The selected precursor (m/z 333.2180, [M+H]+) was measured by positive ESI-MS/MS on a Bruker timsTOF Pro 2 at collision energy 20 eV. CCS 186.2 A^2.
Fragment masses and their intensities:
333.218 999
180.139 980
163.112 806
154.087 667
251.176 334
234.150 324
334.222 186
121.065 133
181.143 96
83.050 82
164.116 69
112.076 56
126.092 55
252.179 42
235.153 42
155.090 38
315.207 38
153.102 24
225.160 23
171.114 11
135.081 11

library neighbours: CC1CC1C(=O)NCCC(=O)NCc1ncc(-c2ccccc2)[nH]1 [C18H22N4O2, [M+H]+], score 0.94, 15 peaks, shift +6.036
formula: C19H28N2O3
fragments: 180.139 C11H18NO+, 163.112 C11H15O+, 154.087 C8H12NO2+
smiles: COc1ccccc1C(C)(C)CNC(=O)CCNC(=O)C1CC1C
